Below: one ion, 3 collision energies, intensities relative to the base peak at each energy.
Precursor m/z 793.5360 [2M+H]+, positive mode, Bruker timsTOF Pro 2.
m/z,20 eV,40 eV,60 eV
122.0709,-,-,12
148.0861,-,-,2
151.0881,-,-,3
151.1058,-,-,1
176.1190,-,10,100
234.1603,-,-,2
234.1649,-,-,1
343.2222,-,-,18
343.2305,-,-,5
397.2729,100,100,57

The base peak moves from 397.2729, C22H33N6O+, at the lowest energy to 176.1190, C10H14N3+, at the highest.
Question: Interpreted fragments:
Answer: 397.2729 C22H33N6O+; 343.2222 C18H27N6O+; 176.1190 C10H14N3+; 122.0709 C6H8N3+
Question: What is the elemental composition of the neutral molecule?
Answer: C22H32N6O
Question: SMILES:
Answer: Cc1ccc(N2CCC(N(CC3CC3)C(=O)c3cc(C)n(C(C)C)n3)CC2)nn1
